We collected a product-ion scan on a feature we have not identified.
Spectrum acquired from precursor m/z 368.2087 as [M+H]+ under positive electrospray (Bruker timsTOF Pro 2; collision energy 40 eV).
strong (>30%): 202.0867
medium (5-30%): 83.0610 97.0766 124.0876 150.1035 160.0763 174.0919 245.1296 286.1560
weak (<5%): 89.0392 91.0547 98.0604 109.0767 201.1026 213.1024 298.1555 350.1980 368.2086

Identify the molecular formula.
C20H25N5O2
functional_groups:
amide; lactam; secondary amine; benzene ring; piperazine; imidazole
Candidate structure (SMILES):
n1ccn(C)c1C1CNCCN1C(=O)c1ccc(CN2CCCC2=O)cc1
